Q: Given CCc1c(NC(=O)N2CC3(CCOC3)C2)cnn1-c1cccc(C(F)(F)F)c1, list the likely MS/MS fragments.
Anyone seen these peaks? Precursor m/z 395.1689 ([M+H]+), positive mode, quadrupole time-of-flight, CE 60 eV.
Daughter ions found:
- over 30%: 122.0477 [C6H6N2O+]; 145.0269 [C7H4F3+]; 172.0376; 199.0534; 211.0493; 212.0642; 219.0714 [C12H9F2N2+]; 226.0644; 239.0785 [C12H10F3N2+]; 254.0547 [C11H7F3N3O+]; 267.0627; 282.0858 [C13H11F3N3O+]
Collision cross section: 201.1
